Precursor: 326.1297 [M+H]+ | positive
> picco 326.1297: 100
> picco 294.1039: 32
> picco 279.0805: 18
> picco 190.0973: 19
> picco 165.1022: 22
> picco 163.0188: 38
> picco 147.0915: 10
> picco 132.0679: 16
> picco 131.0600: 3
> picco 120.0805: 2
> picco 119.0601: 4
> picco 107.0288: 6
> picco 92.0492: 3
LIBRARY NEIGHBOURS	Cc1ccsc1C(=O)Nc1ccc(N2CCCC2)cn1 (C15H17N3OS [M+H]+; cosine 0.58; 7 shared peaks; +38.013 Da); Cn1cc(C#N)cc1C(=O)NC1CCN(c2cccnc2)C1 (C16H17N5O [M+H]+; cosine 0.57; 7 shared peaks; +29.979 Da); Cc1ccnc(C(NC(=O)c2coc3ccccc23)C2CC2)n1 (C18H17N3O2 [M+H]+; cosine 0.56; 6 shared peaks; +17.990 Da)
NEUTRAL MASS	325.1227
FORMULA	C18H16FN3O2
GROUPS	amide; benzene ring; furan; pyrimidine; aryl fluoride
SMILES	CCc1cc(C2CC2)nc(NC(=O)c2cc3cc(F)ccc3o2)n1
INSTRUMENT	Orbitrap ID-X
COLLISION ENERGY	NCE 20/45/60 merged
